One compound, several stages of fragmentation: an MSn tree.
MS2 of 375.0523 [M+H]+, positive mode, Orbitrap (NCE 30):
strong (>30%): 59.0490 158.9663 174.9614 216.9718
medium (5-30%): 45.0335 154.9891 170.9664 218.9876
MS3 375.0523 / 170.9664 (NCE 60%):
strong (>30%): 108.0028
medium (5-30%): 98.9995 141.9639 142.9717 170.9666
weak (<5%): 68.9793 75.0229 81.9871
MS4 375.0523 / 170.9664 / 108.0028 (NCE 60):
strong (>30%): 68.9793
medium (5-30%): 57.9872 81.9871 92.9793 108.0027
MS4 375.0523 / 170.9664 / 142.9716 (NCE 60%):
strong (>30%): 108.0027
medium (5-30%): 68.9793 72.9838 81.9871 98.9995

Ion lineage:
C13H16ClN4O5S+, minus C6H12N4O4 gives C7H4ClOS+, minus CO gives C6H4ClS+
formula	C13H15ClN4O5S
smiles	COCCOc1ccc(Cl)cc1S(=O)(=O)NC(=O)Cn1cncn1
